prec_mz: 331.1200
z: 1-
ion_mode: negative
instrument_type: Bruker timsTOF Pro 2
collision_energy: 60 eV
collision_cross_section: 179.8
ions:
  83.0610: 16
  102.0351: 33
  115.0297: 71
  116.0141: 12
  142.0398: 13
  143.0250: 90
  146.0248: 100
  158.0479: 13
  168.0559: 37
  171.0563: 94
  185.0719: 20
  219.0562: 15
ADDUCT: [M-H]-
FORMULA: C19H16N4O2
SMILES: CC(C)c1noc(-c2ccccc2C(=O)Nc2ccc(C#N)cc2)n1
